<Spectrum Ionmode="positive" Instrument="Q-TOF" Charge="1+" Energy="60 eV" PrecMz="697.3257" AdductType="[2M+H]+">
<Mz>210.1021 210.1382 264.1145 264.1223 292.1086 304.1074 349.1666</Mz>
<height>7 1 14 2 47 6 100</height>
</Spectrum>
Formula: C20H20N4O2
Rdbe: 13
Smiles: CCN1CC(C(=O)Nc2cccc(-c3nc4ccccc4[nH]3)c2)CC1=O
